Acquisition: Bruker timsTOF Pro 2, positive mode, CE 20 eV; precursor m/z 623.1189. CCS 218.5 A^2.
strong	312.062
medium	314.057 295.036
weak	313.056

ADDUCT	[2M+H]+
NEUTRAL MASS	311.0551
FORMULA	C10H12F3N3O3S
